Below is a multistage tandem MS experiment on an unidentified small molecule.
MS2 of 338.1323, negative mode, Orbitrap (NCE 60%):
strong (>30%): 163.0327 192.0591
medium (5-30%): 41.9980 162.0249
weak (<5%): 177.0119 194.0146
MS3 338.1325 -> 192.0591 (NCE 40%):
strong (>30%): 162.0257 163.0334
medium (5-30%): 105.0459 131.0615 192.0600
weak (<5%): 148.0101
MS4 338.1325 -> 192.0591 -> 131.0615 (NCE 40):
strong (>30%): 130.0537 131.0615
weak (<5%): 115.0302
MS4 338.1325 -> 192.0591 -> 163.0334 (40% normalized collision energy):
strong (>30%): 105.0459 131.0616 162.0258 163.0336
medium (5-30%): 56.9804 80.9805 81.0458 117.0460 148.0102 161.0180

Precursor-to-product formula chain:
C19H20N3OS- -(C10H10O)-> C9H10N3S- -(CH3NS)-> C8H7N2-
C19H20N3OS- -(C10H10O)-> C9H10N3S- -(CH3N)-> C8H7N2S-
1. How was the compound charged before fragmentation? [M-H]-
2. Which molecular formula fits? C19H21N3OS
3. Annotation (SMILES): CCC(C(=O)NCCc1ncc(-c2cccs2)[nH]1)c1ccccc1
